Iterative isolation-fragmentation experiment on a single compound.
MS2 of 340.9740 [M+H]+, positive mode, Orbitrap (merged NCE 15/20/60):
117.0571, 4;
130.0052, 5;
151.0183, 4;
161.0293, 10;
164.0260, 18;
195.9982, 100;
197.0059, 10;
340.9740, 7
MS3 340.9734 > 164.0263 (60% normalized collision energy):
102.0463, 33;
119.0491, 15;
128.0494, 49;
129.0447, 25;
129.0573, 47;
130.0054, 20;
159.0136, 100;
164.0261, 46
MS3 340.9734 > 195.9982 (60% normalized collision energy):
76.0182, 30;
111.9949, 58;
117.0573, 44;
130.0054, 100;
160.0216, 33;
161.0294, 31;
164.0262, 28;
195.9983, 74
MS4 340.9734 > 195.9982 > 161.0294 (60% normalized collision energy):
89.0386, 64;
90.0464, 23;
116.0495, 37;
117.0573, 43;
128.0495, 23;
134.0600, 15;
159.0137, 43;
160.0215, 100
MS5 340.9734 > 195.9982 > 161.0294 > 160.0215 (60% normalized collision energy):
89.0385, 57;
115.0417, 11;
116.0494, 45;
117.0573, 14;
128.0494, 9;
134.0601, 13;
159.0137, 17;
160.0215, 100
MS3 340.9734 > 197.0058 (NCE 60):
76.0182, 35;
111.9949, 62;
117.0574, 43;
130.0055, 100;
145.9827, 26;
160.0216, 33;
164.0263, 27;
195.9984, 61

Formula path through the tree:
C14H11Cl2N2S2+ -(C5H4ClNS)-> C9H7ClNS+ -(Cl)-> C9H7NS+ -(H)-> C9H6NS+
C14H11Cl2N2S2+ -(C5H3ClNS)-> C9H8ClNS+
formula: C14H10Cl2N2S2
smiles: Clc1ccc(SCC#CCSc2ccc(Cl)cn2)nc1
